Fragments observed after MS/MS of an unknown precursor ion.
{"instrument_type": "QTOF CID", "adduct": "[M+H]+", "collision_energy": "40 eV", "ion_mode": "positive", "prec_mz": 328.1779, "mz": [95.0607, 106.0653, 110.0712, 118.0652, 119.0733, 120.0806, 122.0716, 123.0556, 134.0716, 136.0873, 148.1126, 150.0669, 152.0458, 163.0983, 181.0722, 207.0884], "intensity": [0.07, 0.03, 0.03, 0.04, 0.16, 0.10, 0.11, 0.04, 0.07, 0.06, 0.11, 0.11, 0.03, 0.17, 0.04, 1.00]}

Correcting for [M+H]+, the parent compound comes out at 328.1779 - 1.0073 = 327.1706 Da.
Accurate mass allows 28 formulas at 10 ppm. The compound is C17H21N5O2 (+3.4 ppm, 10 rings plus double bonds).
Major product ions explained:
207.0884 C9H11N4O2+, loss of C8H11N
181.0722 C7H9N4O2+, loss of C10H13N
163.0983 C8H11N4+, loss of C9H11NO2
148.1126 C10H14N+, loss of C7H8N4O2
120.0806 C8H10N+, loss of C9H12N4O2
119.0733 C8H9N+, loss of C9H13N4O2
118.0652 C8H8N+, loss of C9H14N4O2
Fragment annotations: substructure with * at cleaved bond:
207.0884 *CCn1cnc2c1c(=O)n(C)c(=O)n2C
181.0722 *n1cnc2c1c(=O)n(C)c(=O)n2C
148.1126 *CCNc1ccccc1CC
120.0806 *Nc1ccccc1CC
Assigned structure CCc1ccccc1NCCn1cnc2c1c(=O)n(C)c(=O)n2C; molecular formula C17H21N5O2.
